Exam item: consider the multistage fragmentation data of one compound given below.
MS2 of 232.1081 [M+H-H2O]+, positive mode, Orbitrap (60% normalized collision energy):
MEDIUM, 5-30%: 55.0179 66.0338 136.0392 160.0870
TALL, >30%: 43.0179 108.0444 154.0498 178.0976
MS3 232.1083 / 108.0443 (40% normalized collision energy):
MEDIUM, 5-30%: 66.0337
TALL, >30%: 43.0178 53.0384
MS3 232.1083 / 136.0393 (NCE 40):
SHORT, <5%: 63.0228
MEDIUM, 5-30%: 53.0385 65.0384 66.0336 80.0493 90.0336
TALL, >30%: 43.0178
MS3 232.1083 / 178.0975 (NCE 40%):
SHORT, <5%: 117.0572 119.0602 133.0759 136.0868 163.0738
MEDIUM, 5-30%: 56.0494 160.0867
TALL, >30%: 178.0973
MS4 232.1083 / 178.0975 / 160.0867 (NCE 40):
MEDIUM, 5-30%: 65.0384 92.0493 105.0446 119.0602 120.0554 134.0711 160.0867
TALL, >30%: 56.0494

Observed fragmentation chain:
C12H14N3O2+, minus C3H2O gives C9H12N3O+, minus H2O gives C9H10N3+
{"formula": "C12H15N3O3", "smiles": "Cc1cc(=O)n(CCC(=O)O)c2nn(C)c(C)c12"}
